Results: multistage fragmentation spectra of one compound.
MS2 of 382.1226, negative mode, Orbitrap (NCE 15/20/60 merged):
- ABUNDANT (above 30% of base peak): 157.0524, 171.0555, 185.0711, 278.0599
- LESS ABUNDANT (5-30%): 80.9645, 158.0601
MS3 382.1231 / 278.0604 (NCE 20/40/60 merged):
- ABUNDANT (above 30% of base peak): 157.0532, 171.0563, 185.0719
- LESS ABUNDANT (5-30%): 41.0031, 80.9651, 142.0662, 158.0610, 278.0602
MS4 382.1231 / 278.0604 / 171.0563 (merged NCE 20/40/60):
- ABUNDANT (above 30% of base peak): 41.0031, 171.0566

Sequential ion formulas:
C20H20N3O3S-, minus C8H8 gives C12H12N3O3S-, minus C2H5NO2S gives C10H7N2O-
{"adduct": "[M-H]-", "formula": "C20H21N3O3S", "smiles": "O=c1ccc(-c2ccccc2)nn1CCNS(=O)(=O)CCc1ccccc1"}
